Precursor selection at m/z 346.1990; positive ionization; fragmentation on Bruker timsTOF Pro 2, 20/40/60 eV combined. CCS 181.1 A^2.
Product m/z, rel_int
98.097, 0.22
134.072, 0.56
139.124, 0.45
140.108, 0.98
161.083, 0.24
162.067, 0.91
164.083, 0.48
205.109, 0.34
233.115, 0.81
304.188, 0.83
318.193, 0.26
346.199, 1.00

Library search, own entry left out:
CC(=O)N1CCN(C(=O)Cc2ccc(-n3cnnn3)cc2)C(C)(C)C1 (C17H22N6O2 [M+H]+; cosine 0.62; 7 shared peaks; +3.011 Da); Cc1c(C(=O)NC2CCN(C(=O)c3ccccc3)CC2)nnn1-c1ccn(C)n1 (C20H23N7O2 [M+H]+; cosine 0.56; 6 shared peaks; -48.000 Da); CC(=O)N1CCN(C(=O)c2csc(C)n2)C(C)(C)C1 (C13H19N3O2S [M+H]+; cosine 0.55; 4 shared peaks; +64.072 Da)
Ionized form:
[M+H]+
What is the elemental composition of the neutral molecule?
C16H23N7O2
Annotate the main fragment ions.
304.188 C14H22N7O+, 233.115 C10H13N6O+, 164.083 C8H10N3O+, 162.067 C8H8N3O+, 140.108 C8H14NO+
Propose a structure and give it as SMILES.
c1(-n2nnc(C(=O)N3CCN(C(C)=O)CC3(C)C)c2C)ccn(C)n1
